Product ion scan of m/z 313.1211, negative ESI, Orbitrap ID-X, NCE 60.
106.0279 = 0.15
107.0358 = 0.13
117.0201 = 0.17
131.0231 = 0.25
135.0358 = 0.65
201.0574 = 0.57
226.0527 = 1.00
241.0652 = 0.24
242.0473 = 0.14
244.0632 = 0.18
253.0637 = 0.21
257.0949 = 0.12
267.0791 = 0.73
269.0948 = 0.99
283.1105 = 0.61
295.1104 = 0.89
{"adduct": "[M-H]-", "neutral_mass": "314.1291", "formula": "C15H15FN6O", "precursor_ion": "C15H14FN6O-", "groups": "aniline nitrogen; benzene ring; morpholine; imidazole; pyrimidine; aryl fluoride", "smiles": "Fc1ccc(Nc2nc(N3CCOCC3)c3[nH]cnc3n2)cc1", "name": "N-(4-fluorophenyl)-6-morpholino-9H-purin-2-amine"}
